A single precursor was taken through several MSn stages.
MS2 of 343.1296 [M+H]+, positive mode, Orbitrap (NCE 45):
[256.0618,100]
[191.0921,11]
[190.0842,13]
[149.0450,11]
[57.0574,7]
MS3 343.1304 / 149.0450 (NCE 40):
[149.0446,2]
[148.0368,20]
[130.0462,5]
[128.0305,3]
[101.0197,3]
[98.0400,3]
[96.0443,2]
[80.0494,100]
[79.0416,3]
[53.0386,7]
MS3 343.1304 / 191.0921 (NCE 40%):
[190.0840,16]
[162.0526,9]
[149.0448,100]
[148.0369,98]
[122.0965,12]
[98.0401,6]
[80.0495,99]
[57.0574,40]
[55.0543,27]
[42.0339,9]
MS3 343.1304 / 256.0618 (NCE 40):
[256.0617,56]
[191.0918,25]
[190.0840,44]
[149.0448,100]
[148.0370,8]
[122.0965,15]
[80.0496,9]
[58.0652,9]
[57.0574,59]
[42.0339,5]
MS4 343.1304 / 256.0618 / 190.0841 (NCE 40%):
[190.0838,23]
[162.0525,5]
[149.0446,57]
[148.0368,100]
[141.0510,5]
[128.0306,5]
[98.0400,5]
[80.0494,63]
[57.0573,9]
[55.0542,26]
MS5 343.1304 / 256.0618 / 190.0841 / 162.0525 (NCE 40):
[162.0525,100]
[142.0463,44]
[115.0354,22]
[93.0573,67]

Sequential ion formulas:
C13H22F3N2O3S+, minus C7H16NO3S gives C6H6F3N+
C13H22F3N2O3S+, minus C4H10NO3S gives C9H12F3N+
C13H22F3N2O3S+, minus C4H9NO gives C9H13F3NO2S+, minus H2O2S gives C9H11F3N+, minus C2H4 gives C7H7F3N+
1. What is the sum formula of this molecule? C13H21F3N2O3S
2. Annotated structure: C(C)(C)NC(=O)CN1CC2C(C(F)(F)F)(CCCS2(=O)=O)C1
